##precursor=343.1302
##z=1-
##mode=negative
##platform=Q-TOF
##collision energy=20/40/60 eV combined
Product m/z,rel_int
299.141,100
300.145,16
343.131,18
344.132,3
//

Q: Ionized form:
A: [M-H]-
Q: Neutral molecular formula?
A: C18H20N2O5
Q: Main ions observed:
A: 299.141 C17H19N2O3-
Q: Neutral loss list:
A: CO2 (carbon dioxide) to 299.141
Q: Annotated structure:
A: O=C(O)c1coc(CN(Cc2ccc3c(c2)OCO3)C2CCCC2)n1
